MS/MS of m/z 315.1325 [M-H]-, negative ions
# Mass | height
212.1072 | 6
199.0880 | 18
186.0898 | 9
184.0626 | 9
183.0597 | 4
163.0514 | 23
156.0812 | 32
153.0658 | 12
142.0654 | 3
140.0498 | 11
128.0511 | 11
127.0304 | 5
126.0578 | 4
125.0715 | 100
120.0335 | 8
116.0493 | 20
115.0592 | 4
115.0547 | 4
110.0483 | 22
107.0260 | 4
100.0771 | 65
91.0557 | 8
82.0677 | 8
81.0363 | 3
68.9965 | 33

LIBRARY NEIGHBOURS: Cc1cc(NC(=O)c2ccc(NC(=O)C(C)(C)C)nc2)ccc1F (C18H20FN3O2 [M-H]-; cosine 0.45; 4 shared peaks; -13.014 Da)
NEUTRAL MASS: 316.1399
FORMULA: C15H19F3N2O2
NAME: 3-ethyl-3-hydroxy-N-(1,1,1-trifluoro-3-phenylpropan-2-yl)azetidine-1-carboxamide
SMILES: CCC1(O)CN(C(=O)NC(Cc2ccccc2)C(F)(F)F)C1
INSTRUMENT: Bruker timsTOF Pro 2
COLLISION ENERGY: 40 eV
CCS: 167.0
